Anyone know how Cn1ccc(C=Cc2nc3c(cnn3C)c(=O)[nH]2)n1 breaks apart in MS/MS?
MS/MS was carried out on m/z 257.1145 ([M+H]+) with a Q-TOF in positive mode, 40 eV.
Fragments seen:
{"x": [124.051, 134.072, 107.061, 135.056, 214.109, 80.050, 121.077, 119.061, 171.069, 105.045, 239.106, 132.056, 120.056, 185.082, 118.053, 92.037, 198.077, 195.066, 149.046, 93.044],
 "RelativeIntensity": [100, 90, 89, 85, 24, 16, 16, 15, 11, 8, 8, 6, 6, 6, 6, 5, 5, 5, 5, 5]}
Collision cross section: 162.3
